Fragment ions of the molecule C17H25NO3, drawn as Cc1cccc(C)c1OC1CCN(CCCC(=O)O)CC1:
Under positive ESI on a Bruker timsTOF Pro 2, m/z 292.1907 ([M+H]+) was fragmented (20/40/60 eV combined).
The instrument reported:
abundant (30-100%): [98.0968 [C6H12N+],170.1178 [C9H16NO2+],292.1912 [C17H26NO3+]]
less abundant (5-30%): [84.0810 [C5H10N+],87.0442 [C4H7O2+]]
low abundance (0-5%): [70.0655 [C4H8N+],98.0604 [C5H8NO+],112.1123 [C7H14N+]]
CCS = 172.5
